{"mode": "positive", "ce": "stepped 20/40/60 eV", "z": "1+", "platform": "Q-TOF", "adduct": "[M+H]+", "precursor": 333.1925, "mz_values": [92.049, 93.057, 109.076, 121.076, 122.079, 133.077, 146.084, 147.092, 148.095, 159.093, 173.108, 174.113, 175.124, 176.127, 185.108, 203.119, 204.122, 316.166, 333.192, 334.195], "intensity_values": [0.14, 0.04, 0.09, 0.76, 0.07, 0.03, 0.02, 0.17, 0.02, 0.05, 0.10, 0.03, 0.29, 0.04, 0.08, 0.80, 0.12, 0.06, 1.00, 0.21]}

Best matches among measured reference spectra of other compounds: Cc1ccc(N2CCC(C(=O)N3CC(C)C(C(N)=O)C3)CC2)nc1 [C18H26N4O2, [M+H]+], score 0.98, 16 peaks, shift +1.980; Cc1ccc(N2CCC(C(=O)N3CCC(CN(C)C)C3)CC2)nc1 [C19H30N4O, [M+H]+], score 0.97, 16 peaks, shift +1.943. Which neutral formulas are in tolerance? C17H24N4O3 (+1.2 ppm), C12H24F4N4O2 (+5.1 ppm), C13H20N10O (+9.2 ppm); 26 CHNOPSFCl formulas within 10 ppm. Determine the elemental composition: C17H24N4O3. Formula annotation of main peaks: 203.119 C12H15N2O+, 175.124 C11H15N2+, 121.076 C7H9N2+. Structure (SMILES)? Cc1ccc(N2CCC(C(=O)N3CCOCC3C(N)=O)CC2)nc1.
